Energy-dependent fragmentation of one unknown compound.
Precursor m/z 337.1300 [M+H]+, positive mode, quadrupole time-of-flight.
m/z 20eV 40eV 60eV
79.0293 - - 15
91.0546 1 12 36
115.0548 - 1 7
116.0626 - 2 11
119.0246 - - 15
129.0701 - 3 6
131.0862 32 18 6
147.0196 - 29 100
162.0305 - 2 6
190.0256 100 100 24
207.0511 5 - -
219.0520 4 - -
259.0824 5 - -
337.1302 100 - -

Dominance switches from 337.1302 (C18H17N4O3+) to 147.0196 (C7H3N2O2+) across the collision energy range.
1. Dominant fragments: 190.0256 C8H4N3O3+; 147.0196 C7H3N2O2+; 131.0862 C10H11+; 116.0626 C9H8+; 91.0546 C7H7+
2. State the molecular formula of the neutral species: C18H16N4O3
3. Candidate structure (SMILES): O=C(c1cnc2[nH]c(=O)[nH]c(=O)c2c1)N1CCCC1c1ccccc1
